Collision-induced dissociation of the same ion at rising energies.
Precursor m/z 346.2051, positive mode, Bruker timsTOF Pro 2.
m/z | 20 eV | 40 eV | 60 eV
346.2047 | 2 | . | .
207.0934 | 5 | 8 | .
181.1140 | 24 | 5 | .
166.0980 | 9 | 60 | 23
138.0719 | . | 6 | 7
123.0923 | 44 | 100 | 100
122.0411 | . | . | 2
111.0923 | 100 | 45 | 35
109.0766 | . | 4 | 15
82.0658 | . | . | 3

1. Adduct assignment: [M+H]+
2. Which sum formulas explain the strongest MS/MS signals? 181.1140 C10H14FN2+, 166.0980 C8H12N3O+, 111.0923 C6H11N2+
3. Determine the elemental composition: C18H24FN5O
4. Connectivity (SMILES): Cc1nn(C)c(C)c1CNC(=O)N1CCN(c2ccccc2F)CC1
